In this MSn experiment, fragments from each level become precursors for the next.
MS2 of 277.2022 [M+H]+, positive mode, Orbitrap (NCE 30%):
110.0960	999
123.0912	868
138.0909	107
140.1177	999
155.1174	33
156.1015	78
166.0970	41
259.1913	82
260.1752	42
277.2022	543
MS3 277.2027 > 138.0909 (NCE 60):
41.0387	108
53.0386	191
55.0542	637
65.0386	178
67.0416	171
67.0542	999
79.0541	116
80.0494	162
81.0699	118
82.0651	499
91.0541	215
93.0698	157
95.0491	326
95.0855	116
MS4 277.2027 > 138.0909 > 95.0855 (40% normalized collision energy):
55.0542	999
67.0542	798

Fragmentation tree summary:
C15H25N4O+ -(C7H13N3)-> C8H12NO+ -(CHNO)-> C7H11+
Question: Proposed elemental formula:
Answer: C15H24N4O
Question: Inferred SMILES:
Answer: Cc1cc(CCNC(=O)C23CCCC2NCC3)nn1C
